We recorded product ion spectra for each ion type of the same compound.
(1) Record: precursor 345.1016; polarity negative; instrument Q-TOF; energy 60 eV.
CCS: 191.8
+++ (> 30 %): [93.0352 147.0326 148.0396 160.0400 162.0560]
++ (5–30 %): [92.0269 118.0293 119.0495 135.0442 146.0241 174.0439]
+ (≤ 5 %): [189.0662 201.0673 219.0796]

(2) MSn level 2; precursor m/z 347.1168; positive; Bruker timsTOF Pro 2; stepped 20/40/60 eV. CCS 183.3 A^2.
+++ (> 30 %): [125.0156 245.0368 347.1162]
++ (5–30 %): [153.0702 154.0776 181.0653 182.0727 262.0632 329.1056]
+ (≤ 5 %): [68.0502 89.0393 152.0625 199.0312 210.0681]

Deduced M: 346.1089 from 345.1016 as [M-H]-, 346.1095 from 347.1168 as [M+H]+.
{"formula": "C18H19ClN2O3", "fragments": "from the [M-H]- precursor, 162.0560 C9H8NO2-; 160.0400 C9H6NO2-; 148.0396 C8H6NO2-; 135.0442 C8H7O2-; 93.0352 C6H5O-", "smiles": "O=C(NC1CNCC1O)c1cccc(OCc2cccc(Cl)c2)c1"}
